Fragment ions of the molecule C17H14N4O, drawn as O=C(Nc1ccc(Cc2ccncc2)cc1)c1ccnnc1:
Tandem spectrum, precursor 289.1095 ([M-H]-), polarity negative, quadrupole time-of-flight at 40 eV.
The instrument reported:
79.0303 100 C4H3N2-
207.0564 9
209.0723 52 C13H9N2O-
Collision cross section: 175.3
